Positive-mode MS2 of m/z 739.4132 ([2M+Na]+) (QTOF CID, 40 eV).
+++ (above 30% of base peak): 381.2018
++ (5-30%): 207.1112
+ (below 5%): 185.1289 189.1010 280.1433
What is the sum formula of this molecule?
C18H26N6O2
Structure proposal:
CNC(=O)CC1(O)CCCN(Cc2nnnn2-c2c(C)cccc2C)C1
